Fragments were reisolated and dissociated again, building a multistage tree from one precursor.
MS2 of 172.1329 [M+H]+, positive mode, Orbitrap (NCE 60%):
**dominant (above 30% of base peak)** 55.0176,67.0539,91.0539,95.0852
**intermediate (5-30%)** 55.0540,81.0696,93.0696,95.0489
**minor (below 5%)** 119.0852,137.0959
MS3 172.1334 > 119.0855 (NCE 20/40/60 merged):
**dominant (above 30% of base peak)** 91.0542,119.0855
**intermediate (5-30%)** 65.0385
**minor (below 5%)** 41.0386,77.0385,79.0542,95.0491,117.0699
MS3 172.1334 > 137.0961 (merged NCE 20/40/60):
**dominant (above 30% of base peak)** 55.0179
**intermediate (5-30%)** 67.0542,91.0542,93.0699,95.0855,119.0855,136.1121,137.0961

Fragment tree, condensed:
C9H18NO2+ -(H7NO2)-> C9H11+
C9H18NO2+ -(H5NO)-> C9H13O+
Question: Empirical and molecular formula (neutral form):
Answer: C9H17NO2
Question: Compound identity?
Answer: gabapentin
Question: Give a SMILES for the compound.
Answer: NCC1(CC(=O)O)CCCCC1
